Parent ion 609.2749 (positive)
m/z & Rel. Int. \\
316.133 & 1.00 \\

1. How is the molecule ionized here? [2M+Na]+
2. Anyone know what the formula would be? C16H20FNO3
3. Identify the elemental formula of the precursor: C32H40F2N2NaO6+
4. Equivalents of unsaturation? 7
5. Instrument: Bruker timsTOF Pro 2
6. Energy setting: stepped 20/40/60 eV
7. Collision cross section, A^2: 241.6
